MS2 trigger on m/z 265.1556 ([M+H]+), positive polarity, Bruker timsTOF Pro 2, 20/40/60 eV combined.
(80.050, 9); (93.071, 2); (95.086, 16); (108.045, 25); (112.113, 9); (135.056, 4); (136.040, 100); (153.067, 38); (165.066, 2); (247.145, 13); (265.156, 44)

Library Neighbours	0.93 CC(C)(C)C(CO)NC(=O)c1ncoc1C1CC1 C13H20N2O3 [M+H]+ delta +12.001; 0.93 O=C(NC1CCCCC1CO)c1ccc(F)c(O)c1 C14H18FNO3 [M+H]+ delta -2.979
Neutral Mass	264.1474
Candidate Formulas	C12H25O4P (-2.7 ppm), C14H20N2O3 (+3.5 ppm), C9H21ClN6O (+6.8 ppm), C14H20F4 (-6.8 ppm), C7H17FN8O2 (+9.4 ppm); 12 CHNOPSFCl formulas within 10 ppm
Formula	C14H20N2O3
Fragments	153.067 C7H9N2O2+; 136.040 C7H6NO2+; 108.045 C6H6NO+
Smiles	O=C(NC(CO)C1CCCC1)c1ncoc1C1CC1
